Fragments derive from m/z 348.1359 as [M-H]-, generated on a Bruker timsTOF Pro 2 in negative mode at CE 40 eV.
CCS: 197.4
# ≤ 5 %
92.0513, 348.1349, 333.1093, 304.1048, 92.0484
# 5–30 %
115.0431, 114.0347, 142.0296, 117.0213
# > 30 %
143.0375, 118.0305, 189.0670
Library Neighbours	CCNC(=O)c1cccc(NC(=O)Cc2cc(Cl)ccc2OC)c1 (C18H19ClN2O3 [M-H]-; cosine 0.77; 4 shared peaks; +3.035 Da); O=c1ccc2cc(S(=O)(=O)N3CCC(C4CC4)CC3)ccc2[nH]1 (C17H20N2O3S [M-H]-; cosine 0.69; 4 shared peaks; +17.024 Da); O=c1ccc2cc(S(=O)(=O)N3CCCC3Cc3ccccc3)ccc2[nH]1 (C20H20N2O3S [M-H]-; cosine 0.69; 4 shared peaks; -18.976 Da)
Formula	C20H19N3O3
Fragments	189.0670 C10H9N2O2-, 143.0375 C9H5NO-, 142.0296 C9H4NO-, 118.0305 C7H4NO-, 117.0213 C7H3NO-, 115.0431 C8H5N-, 114.0347 C8H4N-, 92.0513 C6H6N-
Rdbe	13
Groups	amide; methoxy; benzene ring; pyridine
Name	N-[3-(ethylcarbamoyl)phenyl]-6-methoxyquinoline-2-carboxamide
Smiles	CCNC(=O)c1cccc(NC(=O)c2ccc3cc(OC)ccc3n2)c1
